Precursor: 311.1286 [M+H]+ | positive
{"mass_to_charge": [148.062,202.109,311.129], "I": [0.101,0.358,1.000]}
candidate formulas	C12H18N6O2S (+0.4 ppm), C20H14N4 (-1.7 ppm), C19H18O4 (+2.6 ppm), C9H16F2N6O4 (+3.9 ppm), C9H16F6N4O (-4.9 ppm); 21 CHNOPSFCl formulas within 5 ppm
formula	C12H18N6O2S
precursor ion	C12H19N6O2S+
smiles	CCS(=O)(=O)NC1CCN(c2ncnc3nc[nH]c23)CC1
instrument	Orbitrap ID-X
collision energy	NCE 20
